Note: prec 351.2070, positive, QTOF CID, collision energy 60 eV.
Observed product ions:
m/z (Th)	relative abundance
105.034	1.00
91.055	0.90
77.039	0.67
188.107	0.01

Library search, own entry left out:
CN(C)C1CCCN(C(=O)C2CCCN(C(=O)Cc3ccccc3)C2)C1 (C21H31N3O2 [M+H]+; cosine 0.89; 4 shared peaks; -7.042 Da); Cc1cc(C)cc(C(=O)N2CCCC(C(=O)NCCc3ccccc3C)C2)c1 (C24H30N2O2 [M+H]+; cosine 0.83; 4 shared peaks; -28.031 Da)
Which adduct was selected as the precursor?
[M+H]+
What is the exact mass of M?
350.1994
Empirical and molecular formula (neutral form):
C22H26N2O2
Assign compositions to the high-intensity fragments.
105.034 C7H5O+, 91.055 C7H7+, 77.039 C6H5+
Structural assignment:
CCC(C(=O)NC1CCN(C(=O)c2ccccc2)CC1)c1ccccc1
